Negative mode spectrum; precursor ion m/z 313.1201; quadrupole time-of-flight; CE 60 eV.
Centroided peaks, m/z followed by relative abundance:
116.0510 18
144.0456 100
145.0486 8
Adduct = [M-H]-
Formula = C17H18N2O4
Smiles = O=c1[nH]c(C(=O)NC2CCCC(C(=O)O)C2)cc2ccccc12
